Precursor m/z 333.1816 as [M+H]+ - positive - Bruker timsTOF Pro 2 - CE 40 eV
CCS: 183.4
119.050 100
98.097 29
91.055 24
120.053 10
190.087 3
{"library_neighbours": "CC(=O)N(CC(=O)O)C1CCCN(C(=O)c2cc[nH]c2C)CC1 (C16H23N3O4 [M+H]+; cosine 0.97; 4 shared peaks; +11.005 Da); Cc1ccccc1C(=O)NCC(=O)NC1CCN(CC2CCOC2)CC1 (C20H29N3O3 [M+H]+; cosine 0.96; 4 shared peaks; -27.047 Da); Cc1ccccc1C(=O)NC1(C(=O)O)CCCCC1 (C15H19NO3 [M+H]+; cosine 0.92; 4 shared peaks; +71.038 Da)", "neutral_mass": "332.1736", "candidate_formulas": "C15H25FN2O5 (-1.3 ppm), C19H20N6 (-1.9 ppm), C18H24N2O4 (+2.2 ppm), C17H29ClO4 (-3.4 ppm), C16H23F3N2O2 (+9.5 ppm); 35 CHNOPSFCl formulas within 10 ppm", "formula": "C18H24N2O4", "fragments": "190.087 C11H12NO2+, 119.050 C8H7O+, 98.097 C6H12N+, 91.055 C7H7+", "smiles": "Cc1ccccc1C(=O)NCCC(=O)NC1(C(=O)O)CCCCC1"}
